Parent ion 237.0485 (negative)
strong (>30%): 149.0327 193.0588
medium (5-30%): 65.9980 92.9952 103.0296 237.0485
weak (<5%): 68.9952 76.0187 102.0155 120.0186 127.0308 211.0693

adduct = [M-H]-
candidate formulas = C6H14N4O2S2 (-0.2 ppm), C14H10N2S (-2.9 ppm), C8H9F3N2O3 (-3.2 ppm); 7 CHNOPSFCl formulas within 5 ppm
formula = C8H9F3N2O3
fragments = 193.0588 C7H8F3N2O-; 149.0327 C5H4F3N2-; 103.0296 C6H3N2-; 68.9952 CF3-
smiles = Cc1nn(CCO)c(C(F)(F)F)c1C(=O)O
instrument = Orbitrap ID-X
collision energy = NCE 15/20/60 merged
